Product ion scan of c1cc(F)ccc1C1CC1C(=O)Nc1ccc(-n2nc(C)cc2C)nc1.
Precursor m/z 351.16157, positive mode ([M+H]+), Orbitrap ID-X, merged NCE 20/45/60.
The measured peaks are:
(111.05521, 4%)
(115.05418, 6%) C9H7+
(120.06819, 4%) C7H8N2+
(121.07598, 6%) C7H9N2+
(131.06031, 5%) C8H7N2+
(135.06036, 13%) C9H8F+
(145.07597, 6%) C9H9N2+
(146.08380, 16%)
(147.07916, 5%)
(148.08683, 34%)
(149.07084, 4%) C8H9N2O+
(160.08687, 5%) C9H10N3+
(161.09466, 9%)
(163.05534, 10%) C10H8FO+
(172.06317, 4%)
(173.05105, 6%)
(174.06629, 7%)
(189.11345, 20%) C10H13N4+
(215.09282, 6%) C11H11N4O+
(351.16120, 100%) C20H20FN4O+
